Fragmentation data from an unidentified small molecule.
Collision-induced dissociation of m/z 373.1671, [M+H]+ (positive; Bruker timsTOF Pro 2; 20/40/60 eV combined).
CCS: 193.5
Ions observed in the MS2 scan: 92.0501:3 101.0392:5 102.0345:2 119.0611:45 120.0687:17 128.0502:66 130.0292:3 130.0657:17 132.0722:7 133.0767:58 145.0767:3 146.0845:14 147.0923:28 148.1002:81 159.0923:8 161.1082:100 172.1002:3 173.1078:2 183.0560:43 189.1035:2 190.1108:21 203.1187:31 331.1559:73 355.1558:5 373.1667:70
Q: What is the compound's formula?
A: C22H20N4O2
Q: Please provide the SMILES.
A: CC(=O)N1CCCN(Cc2ncc(-c3ccc(C#N)cc3)o2)c2ccccc21
